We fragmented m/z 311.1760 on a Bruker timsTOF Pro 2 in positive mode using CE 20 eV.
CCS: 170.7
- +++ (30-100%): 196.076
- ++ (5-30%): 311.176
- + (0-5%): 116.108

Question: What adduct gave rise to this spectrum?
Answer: [M+H]+
Question: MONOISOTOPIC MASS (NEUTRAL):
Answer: 310.1681
Question: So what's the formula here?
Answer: C19H22N2O2
Question: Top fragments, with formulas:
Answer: 196.076 C13H10NO+
Question: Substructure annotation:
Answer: amide, aniline nitrogen, benzene ring
Question: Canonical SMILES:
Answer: CC(NC(=O)c1ccccc1Nc1ccccc1)C1CCCO1
